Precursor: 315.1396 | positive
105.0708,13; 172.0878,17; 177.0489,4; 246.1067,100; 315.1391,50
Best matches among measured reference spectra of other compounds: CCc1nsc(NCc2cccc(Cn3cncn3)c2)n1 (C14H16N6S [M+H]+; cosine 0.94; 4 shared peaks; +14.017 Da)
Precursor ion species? [M+H]+
Neutral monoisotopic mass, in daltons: 314.1314
Candidate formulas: C12H25ClFN2O2P (-0.9 ppm), C15H18N6S (+3.0 ppm), C12H24FO6P (+9.1 ppm); 45 CHNOPSFCl formulas within 10 ppm
Formula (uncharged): C15H18N6S
Annotated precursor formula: C15H19N6S+
Proposed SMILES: n1c(C(C)C)nsc1NCc1cccc(Cn2cncn2)c1
Which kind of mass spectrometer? Bruker timsTOF Pro 2
Energy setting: 20 eV
